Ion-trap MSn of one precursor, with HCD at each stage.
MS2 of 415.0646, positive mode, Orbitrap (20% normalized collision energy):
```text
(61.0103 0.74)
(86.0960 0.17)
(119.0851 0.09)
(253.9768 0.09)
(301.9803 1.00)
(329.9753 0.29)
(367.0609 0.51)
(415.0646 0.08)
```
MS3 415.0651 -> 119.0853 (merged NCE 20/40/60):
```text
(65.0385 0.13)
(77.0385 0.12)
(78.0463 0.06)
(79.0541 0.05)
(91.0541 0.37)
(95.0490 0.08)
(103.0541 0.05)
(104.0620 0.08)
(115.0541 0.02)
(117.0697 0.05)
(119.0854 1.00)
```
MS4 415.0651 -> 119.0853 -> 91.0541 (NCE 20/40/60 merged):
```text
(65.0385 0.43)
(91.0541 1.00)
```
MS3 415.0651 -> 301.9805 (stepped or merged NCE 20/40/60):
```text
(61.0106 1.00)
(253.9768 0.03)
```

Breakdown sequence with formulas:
C18H21Cl2N2O3S+ -(C6H11NO)-> C12H10Cl2NO2S+
Q: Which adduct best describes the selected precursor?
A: [M+H]+
Q: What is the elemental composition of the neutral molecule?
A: C18H20Cl2N2O3S
Q: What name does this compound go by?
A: 5,6-dichloro-2-[3-(methylsulfanyl)-1-(1-piperidinylcarbonyl)propyl]-1H-isoindole-1,3(2H)-dione
Q: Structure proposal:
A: CSCCC(C(=O)N1CCCCC1)N1C(=O)c2cc(Cl)c(Cl)cc2C1=O
